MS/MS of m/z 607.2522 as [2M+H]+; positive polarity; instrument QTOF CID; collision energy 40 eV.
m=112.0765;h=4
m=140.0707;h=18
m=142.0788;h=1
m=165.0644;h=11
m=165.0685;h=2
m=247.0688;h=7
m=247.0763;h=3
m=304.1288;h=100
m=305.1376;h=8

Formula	C15H17N3O4
Precursor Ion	C30H35N6O8+
Fragments	304.1288 C15H18N3O4+, 165.0644 C8H9N2O2+, 140.0707 C7H10NO2+, 112.0765 C6H10NO+
Smiles	CCN1CC(C(=O)Nc2ccc3c(c2)oc(=O)n3C)CC1=O
